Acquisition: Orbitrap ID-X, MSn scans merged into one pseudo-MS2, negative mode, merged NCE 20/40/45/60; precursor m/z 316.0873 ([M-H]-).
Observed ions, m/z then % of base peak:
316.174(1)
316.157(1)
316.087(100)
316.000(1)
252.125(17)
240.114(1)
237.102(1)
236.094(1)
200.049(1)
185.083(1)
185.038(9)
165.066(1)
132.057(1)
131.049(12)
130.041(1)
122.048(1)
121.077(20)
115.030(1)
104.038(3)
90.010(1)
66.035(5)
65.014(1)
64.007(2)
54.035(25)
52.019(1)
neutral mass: 317.0946
candidate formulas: C14H15N5O2S (-0.2 ppm), C15H21Cl2NO2 (-1.1 ppm), C13H19NO6S (+4.0 ppm), C12H22Cl2FNO3 (-4.7 ppm); 28 CHNOPSFCl formulas within 5 ppm
formula: C14H15N5O2S
smiles: Cn1nc(C2CC2)cc1S(=O)(=O)Nc1cccc2[nH]ncc12
